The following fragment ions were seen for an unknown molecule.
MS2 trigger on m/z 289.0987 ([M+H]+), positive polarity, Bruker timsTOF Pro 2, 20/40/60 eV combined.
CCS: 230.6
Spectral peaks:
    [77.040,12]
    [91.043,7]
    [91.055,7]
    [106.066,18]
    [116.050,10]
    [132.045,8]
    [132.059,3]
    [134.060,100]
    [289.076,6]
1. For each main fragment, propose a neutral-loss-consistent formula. 134.060 C8H8NO+; 116.050 C8H6N+; 91.055 C7H7+
2. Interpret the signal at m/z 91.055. C7H7+
3. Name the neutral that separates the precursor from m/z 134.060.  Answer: C7H6FNO2
4. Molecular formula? C15H13FN2O3
5. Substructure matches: carboxylic acid; amide; aniline nitrogen; benzene ring; aryl fluoride
6. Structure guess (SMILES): CNc1ccccc1C(=O)Nc1ccc(F)c(C(=O)O)c1
